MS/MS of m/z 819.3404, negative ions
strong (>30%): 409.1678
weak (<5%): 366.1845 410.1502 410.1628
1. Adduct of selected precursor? [2M-H]-
2. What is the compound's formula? C25H22N4O2
3. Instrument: Bruker timsTOF Pro 2
4. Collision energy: 20 eV
